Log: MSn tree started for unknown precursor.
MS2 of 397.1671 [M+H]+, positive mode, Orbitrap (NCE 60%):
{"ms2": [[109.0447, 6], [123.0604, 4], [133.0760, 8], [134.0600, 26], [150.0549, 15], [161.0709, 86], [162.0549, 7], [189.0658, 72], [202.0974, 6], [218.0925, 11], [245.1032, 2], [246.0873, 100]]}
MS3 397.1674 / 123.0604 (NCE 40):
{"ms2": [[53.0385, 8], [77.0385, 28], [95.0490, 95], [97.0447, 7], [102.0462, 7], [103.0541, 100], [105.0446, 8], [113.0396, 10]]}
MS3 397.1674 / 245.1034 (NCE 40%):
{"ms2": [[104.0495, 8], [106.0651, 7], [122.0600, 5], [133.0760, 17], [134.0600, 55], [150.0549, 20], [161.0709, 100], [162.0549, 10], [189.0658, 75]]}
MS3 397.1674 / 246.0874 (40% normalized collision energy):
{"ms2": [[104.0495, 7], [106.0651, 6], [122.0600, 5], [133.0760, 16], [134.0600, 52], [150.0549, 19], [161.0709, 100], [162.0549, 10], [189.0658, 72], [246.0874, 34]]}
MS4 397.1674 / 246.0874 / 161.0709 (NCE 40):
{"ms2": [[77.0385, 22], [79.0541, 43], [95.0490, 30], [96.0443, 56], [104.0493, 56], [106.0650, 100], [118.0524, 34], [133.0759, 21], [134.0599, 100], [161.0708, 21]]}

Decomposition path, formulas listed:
C21H22FN4O3+, minus C13H14N4O3 gives C8H8F+
C21H22FN4O3+, minus C9H9FO gives C12H13N4O2+
C21H22FN4O3+, minus C9H10FN gives C12H12N3O3+
FORMULA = C21H21FN4O3
SMILES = CCc1c(C(=O)N2CCC2c2cccc(F)c2)cnc2c1c(=O)n(C)c(=O)n2C
